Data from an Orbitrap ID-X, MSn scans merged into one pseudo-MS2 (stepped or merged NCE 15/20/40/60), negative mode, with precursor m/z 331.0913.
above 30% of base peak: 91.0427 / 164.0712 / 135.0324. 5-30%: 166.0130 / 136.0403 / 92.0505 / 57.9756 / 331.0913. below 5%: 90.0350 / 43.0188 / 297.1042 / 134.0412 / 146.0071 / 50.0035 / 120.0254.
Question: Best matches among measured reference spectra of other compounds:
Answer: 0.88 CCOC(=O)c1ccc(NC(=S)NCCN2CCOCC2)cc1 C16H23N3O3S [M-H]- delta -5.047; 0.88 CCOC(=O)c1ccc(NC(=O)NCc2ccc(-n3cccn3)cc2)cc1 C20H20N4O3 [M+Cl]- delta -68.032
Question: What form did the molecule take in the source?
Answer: [M-H]-
Question: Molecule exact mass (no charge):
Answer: 332.0995
Question: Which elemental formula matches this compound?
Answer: C17H17FN2O2S
Question: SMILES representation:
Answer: c1(CNC(=S)Nc2ccc(C(=O)OCC)cc2)ccc(F)cc1
